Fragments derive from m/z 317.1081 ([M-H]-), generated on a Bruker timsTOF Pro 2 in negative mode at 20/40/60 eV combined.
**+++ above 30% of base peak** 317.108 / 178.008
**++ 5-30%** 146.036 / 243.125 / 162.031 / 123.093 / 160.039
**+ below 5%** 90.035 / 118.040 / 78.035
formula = C15H18N4O2S
fragments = 178.008 C7H4N3OS-; 146.036 C7H4N3O-
rdbe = 9
groups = amide; thioether; pyridine
smiles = O=C(CSc1nnc(-c2ccncc2)o1)NC1CCCCC1
